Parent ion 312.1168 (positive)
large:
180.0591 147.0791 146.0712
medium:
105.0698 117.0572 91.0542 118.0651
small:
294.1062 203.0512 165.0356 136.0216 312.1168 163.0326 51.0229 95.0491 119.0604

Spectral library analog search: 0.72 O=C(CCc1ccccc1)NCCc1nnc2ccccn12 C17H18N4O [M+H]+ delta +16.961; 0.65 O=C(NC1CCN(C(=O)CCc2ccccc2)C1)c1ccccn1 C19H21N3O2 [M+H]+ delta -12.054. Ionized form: [M+H]+. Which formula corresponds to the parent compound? C17H17N3OS. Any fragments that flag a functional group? 91.0542 = benzyl/tropylium. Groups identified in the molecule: amide, benzene ring, thiophene, pyrazole. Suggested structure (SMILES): Cc1sc(-c2ccn[nH]2)cc1NC(=O)CCc1ccccc1. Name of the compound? N-[2-METHYL-5-(1H-PYRAZOL-5-YL)THIOPHEN-3-YL]-3-PHENYLPROPANAMIDE. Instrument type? Orbitrap ID-X, MSn scans merged into one pseudo-MS2. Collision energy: stepped or merged NCE 20/30/40/60.
